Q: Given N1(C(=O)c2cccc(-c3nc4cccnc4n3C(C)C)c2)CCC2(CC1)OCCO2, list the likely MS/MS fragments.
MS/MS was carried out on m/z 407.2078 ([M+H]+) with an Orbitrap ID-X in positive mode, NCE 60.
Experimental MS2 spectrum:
# SHORT (<5%)
55.054 [C4H7+] 266.093
# MEDIUM (5-30%)
239.093 251.093 [C14H11N4O+] 321.134 [C18H17N4O2+]
# TALL (>30%)
83.049 [C5H7O+] 194.071 [C12H8N3+] 222.066 [C13H8N3O+]
